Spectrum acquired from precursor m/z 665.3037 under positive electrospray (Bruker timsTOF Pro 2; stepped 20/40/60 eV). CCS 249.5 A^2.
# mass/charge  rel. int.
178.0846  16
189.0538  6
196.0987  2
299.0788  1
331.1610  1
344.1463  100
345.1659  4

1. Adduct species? [2M+Na]+
2. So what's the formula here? C17H23NO5
3. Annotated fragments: 344.1463 C17H23NNaO5+, 189.0538 C11H9O3+, 178.0846 C8H13NNaO2+
4. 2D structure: COc1ccc(CC(=O)N(CCC(=O)O)C2CCOCC2)cc1
